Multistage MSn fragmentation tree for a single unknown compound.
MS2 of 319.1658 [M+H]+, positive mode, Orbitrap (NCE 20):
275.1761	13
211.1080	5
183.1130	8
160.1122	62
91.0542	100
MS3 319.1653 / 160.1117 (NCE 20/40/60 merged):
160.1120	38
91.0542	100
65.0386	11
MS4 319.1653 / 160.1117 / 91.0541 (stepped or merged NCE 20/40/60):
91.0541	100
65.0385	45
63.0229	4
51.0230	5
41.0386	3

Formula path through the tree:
C17H23N2O4+, minus C6H9NO4 gives C11H14N+, minus C4H7N gives C7H7+
formula	C17H22N2O4
smiles	O=C(C1CCCN1C(=O)OCc1ccccc1)N1CCOCC1
